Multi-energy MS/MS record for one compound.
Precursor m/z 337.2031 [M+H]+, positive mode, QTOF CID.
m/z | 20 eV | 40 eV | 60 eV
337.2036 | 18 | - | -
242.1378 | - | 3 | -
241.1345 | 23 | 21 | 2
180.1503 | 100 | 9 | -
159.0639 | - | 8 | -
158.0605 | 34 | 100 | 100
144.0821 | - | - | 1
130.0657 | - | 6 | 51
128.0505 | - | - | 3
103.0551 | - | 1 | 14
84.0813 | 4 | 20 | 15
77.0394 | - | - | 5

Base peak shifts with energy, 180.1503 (C10H18N3+) first, then 158.0605 (C10H8NO+) at the top of the ramp.
Formula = C20H24N4O
Smiles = Cc1cc(C)n(CC2CCCN2C(=O)c2c(C)[nH]c3ccccc23)n1
